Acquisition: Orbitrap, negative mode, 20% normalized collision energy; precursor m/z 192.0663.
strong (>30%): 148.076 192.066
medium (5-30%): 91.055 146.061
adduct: [M-H]-
neutral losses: CO2 (carbon dioxide) to 148.076; CH2O2 (formic acid (or H2O + CO)) to 146.061
formula: C10H11NO3
name: 3-Methylhippuric acid
smiles: Cc1cccc(C(=O)NCC(=O)O)c1
